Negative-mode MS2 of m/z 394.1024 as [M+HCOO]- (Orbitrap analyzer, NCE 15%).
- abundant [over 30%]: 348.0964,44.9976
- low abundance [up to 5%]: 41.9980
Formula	C17H14F3N3O2
Fragments	348.0964 C17H13F3N3O2-
Diagnostic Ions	41.9980 = cyanate
Smiles	c1ccc(C(F)(F)F)c(C(=O)NCc2ccc(-c3ccnn3C)o2)c1
